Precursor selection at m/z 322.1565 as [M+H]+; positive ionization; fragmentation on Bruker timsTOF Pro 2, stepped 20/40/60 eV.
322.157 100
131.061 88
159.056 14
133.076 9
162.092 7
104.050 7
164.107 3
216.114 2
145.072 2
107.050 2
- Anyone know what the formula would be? C19H19N3O2
- Label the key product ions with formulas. 159.056 C9H7N2O+, 133.076 C8H9N2+, 131.061 C8H7N2+
- Give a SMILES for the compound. CC1COc2ccccc2CN1C(=O)Cc1c[nH]c2ncccc12
- Library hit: 1-(3-methyl-2,3,4,5-tetrahydro-1,4-benzoxazepin-4-yl)-2-{1H-pyrrolo[2,3-b]pyridin-3-yl}ethan-1-one
